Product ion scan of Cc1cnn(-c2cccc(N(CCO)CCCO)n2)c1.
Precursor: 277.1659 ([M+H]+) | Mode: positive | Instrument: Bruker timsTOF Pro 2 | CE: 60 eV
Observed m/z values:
**+++ above 30% of base peak** 78.035 [C5H4N+] 93.046 104.051 105.045 [C6H5N2+] 117.058 118.053 [C7H6N2+] 119.061 [C7H7N2+] 131.061 [C8H7N2+] 132.069 [C8H8N2+] 143.061 [C9H7N2+] 146.073 [C8H8N3+] 157.065 157.077 [C10H9N2+] 158.073 [C9H8N3+] 159.082 160.088 [C9H10N3+] 185.083 [C10H9N4+] 187.098 [C10H11N4+] 199.099 [C11H11N4+]
**++ 5-30%** 77.040
Collision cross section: 163.4
